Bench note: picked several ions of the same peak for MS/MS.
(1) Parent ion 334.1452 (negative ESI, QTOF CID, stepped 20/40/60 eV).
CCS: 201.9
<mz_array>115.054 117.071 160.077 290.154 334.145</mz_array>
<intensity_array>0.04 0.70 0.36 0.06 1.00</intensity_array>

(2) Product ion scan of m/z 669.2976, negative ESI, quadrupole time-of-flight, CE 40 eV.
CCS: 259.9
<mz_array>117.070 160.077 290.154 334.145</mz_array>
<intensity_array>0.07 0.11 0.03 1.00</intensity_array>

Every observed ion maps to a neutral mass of 335.1525 from 334.1452 as [M-H]-; 335.1524 from 669.2976 as [2M-H]-.
1. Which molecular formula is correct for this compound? C21H21NO3
2. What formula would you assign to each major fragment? from the [M-H]- precursor, 290.154 C20H20NO-, 160.077 C10H10NO-, 117.071 C9H9-, 115.054 C9H7-
3. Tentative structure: O=C(O)C1CN(C(=O)c2ccc3c(c2)CCC3)CC1c1ccccc1
